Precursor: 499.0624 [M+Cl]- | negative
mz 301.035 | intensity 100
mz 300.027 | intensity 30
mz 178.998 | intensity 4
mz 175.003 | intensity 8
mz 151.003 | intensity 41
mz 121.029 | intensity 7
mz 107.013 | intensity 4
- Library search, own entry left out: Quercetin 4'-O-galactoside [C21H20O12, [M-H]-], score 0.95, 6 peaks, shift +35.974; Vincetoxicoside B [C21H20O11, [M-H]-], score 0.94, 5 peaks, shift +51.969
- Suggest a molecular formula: C21H20O12
- Main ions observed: 301.035 C15H9O7-, 300.027 C15H8O7-, 151.003 C7H3O4-
- Predicted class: Phenylpropanoids and polyketides > Flavonoids
- Common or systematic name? Quercimeritrin
- Structure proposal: c12c(O)cc(OC3OC(CO)C(O)C(O)C3O)cc1oc(-c1ccc(O)c(O)c1)c(O)c2=O
- Known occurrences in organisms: Salix purpurea, Salix pentandroides, Salix caprea, Punica granatum, among others
- Which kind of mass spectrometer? Orbitrap ID-X
- Energy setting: NCE 60%
